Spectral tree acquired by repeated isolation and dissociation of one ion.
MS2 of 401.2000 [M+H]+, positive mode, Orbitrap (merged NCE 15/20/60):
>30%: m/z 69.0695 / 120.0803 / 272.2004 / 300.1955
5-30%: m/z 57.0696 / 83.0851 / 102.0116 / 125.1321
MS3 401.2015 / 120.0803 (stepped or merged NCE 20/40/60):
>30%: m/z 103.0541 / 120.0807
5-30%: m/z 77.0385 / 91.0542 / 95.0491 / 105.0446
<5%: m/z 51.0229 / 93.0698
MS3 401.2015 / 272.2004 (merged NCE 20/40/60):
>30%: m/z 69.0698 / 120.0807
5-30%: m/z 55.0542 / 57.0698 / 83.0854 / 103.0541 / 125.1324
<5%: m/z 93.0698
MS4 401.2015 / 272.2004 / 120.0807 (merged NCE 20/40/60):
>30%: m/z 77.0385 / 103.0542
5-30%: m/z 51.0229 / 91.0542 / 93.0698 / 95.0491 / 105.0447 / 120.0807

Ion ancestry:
C21H29N4O2S+, minus C13H19N3O2S gives C8H10N+
C21H29N4O2S+, minus C3H3N3OS gives C18H26NO+, minus C10H16O gives C8H10N+
1. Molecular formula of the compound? C21H28N4O2S
2. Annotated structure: CC(C)C1CCC(C(=O)NC(Cc2ccccc2)C(=O)Nc2nncs2)CC1
3. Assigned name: N-)(2R)-1-oxo-3-phenyl-1-(1,3,4-thiadiazol-2-ylamino)propan-2-yl(-4-propan-2-ylcyclohexane-1-carboxamide
